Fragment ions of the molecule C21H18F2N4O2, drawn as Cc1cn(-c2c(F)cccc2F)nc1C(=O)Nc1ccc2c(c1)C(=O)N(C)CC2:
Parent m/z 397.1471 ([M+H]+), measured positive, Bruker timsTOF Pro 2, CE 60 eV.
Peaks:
strong (>30%): 140.031 221.053
medium (5-30%): 120.025 146.041 148.031 153.044 164.031 166.047 173.052 193.058
weak (<5%): 100.018 113.020 176.032
